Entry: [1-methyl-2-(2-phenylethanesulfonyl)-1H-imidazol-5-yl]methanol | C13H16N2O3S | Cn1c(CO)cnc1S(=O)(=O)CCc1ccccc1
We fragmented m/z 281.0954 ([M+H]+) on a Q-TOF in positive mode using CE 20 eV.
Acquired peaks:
105.0702	43	C8H9+
113.0714	5	C5H9N2O+
126.0793	12
159.0225	27	C5H7N2O2S+
177.0335	13
187.1232	2
217.1340	39
281.0958	100	C13H17N2O3S+
Collision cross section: 155.5
